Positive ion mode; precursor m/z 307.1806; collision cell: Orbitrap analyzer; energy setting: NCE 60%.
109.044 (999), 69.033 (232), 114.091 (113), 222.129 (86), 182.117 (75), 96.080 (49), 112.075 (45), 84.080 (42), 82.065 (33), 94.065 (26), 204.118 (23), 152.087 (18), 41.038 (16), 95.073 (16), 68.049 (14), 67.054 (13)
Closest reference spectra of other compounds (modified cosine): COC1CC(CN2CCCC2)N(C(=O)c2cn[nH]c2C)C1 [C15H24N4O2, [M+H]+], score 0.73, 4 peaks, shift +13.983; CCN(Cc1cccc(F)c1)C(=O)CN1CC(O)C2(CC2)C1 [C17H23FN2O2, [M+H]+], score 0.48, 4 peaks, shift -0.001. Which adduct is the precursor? [M+H]+. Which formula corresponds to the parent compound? C17H23FN2O2. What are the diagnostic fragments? 109.044 = fluorobenzyl; 84.080 = tetrahydropyridinium (piperidine type). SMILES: O=C(NC1CN(Cc2cccc(F)c2)CCC1CO)C1CC1.
